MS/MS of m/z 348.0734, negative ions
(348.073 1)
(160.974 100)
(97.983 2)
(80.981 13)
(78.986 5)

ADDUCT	[M-H]-
CANDIDATE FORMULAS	C17H19NO3S2 (+0.1 ppm), C16H15NO8 (+2.6 ppm), C14H20FNO4S2 (-3.2 ppm), C12H17ClFN5O2S (+9.0 ppm), C9H13ClF5N7 (-9.8 ppm); 95 CHNOPSFCl formulas within 10 ppm
FORMULA	C17H19NO3S2
PRECURSOR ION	C17H18NO3S2-
FRAGMENTS	160.974 C5H5O2S2-; 80.981 C4HS-; 78.986 CH3O2S-
SMILES	CS(=O)(=O)c1ccc(C(=O)NCCC2CCc3ccccc32)s1
INSTRUMENT	Bruker timsTOF Pro 2
COLLISION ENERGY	20/40/60 eV combined
CCS	188.4
